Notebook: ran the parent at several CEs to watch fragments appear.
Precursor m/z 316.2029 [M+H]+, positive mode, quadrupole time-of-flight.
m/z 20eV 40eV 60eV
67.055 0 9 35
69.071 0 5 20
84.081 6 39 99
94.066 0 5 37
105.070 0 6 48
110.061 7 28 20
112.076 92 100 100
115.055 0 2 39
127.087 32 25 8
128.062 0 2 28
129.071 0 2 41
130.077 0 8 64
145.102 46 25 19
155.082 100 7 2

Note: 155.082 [C7H11N2O2+] is the top peak at low CE, replaced by 112.076 [C6H10NO+] once the energy is high.
{"fragments": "155.082 C7H11N2O2+; 145.102 C11H13+; 130.077 C10H10+; 129.071 C10H9+; 128.062 C10H8+; 127.087 C6H11N2O+; 115.055 C9H7+; 112.076 C6H10NO+", "formula": "C18H25N3O2", "smiles": "c1(C2CC2NC(=O)N2CCC(C(N)=O)CC2)ccc(C)c(C)c1"}
